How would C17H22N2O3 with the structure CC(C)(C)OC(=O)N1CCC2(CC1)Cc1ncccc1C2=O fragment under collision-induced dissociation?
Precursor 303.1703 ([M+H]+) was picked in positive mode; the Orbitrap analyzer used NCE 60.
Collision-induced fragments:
dominant | 144.0807 [C10H10N+]	146.0963 [C10H12N+]	156.0806 [C11H10N+]	174.0913 [C11H12NO+]	185.1073 [C12H13N2+]	203.1178 [C12H15N2O+]
intermediate | 131.0729 [C9H9N+]	132.0806 [C9H10N+]	143.0728 [C10H9N+]	146.0599 [C9H8NO+]	147.0678 [C9H9NO+]	148.0756 [C9H10NO+]	158.0963 [C11H12N+]	159.0677 [C10H9NO+]	160.0756 [C10H10NO+]	168.0807 [C12H10N+]	170.0839 [C11H10N2+]	176.0619	186.0913 [C12H12NO+]	247.1074 [C13H15N2O3+]
